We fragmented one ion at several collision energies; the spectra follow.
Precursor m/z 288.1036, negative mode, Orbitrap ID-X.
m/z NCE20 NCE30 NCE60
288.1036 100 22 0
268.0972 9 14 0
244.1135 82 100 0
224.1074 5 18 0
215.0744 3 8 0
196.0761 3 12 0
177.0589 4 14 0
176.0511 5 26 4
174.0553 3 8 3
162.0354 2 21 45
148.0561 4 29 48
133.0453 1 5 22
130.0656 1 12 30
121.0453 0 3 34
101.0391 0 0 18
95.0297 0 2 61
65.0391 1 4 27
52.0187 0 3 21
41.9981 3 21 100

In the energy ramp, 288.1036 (C16H15FNO3-) starts as the base peak and 41.9981 (CNO-) ends as it.
Adduct	[M-H]-
Fragments	268.0972 C16H14NO3-; 244.1135 C15H15FNO-; 224.1074 C15H14NO-; 196.0761 C13H10NO-; 148.0561 C9H7FN-; 133.0453 C9H6F-; 130.0656 C9H8N-; 121.0453 C8H6F-
Formula	C16H16FNO3
Smiles	O=C(O)c1ccc(F)c2c1CN(C(=O)C1CC=CC1)CC2
